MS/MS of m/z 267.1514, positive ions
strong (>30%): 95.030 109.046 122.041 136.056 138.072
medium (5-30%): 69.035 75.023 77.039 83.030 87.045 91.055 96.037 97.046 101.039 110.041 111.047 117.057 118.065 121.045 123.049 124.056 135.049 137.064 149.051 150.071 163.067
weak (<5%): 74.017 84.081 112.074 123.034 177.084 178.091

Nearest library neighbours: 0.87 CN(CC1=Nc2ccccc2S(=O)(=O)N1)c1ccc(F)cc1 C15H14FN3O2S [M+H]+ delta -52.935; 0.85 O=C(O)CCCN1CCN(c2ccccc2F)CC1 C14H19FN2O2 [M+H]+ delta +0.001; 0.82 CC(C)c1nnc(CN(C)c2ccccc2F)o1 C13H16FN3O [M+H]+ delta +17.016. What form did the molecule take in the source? [M+H]+. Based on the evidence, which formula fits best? C14H19FN2O2. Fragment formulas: 138.072 C8H9FN+; 136.056 C8H7FN+; 122.041 C7H5FN+; 117.057 C8H7N+; 110.041 C6H5FN+; 109.046 C7H6F+; 96.037 C6H5F+; 95.030 C6H4F+. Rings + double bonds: 6. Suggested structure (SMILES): C(CCC(=O)O)N1CCN(c2ccc(F)cc2)CC1. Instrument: Bruker timsTOF Pro 2. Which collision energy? 60 eV. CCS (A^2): 161.8.
